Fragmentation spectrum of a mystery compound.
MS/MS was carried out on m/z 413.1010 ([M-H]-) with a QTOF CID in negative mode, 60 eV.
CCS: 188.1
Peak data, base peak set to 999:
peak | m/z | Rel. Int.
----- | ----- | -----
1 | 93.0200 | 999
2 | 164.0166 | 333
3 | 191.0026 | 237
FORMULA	C16H17F3N6O2S
SMILES	O=C(Cc1csc(-c2nnc[nH]2)n1)N1CCC2CN(C(=O)C(F)(F)F)CC2C1
